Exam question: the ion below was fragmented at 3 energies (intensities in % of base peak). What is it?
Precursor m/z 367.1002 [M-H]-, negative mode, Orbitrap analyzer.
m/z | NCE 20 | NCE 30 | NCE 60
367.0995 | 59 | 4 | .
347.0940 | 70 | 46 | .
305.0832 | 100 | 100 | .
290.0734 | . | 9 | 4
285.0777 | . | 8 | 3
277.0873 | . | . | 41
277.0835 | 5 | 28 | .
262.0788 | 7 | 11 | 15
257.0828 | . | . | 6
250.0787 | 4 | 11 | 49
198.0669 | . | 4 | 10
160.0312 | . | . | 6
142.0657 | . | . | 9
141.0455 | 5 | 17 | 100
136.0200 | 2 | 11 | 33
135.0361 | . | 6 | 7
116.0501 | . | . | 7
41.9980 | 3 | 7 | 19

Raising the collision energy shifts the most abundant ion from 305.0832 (C17H10FN4O-) to 141.0455 (C9H5N2-).
- Fragment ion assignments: 347.0940 C19H12FN4O2-, 305.0832 C17H10FN4O-, 141.0455 C9H5N2-, 136.0200 C7H3FNO-, 41.9980 CNO-
- Best-fit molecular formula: C19H14F2N4O2
- Compound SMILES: Cc1nnc(-c2cc3ccccc3n2CC(=O)Nc2ccc(F)cc2F)o1
